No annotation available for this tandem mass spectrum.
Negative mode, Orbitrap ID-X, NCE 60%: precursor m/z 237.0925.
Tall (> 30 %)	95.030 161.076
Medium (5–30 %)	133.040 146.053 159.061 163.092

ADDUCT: [M-H]-
FORMULA: C13H15FO3
SMILES: O=C(O)C1(Cc2ccc(F)cc2)CCOCC1
